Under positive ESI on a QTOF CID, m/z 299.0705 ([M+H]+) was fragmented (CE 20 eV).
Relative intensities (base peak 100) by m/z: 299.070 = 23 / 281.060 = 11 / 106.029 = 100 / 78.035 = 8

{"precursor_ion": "C15H12ClN4O+", "neutral_losses": "H2O (water) to 281.060", "formula": "C15H11ClN4O", "smiles": "O=C(Nc1cccc(Cl)c1-n1cccn1)c1cccnc1"}
